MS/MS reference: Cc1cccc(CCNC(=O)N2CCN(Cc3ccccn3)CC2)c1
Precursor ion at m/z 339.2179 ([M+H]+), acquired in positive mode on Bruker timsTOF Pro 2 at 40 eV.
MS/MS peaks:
70.0658:3[C4H8N+] 84.0685:4[C4H8N2+] 85.0762:2[C4H9N2+] 92.0502:9[C6H6N+] 94.0655:3[C6H8N+] 99.0923:21[C5H11N2+] 118.0658:3[C8H8N+] 119.0860:4[C9H11+] 121.0769:6[C7H9N2+] 133.0767:2[C8H9N2+] 134.0844:4[C8H10N2+] 135.0926:35[C8H11N2+] 176.1190:7[C10H14N3+] 178.1347:100[C10H16N3+] 204.1135:5[C11H14N3O+]
Collision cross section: 175.5
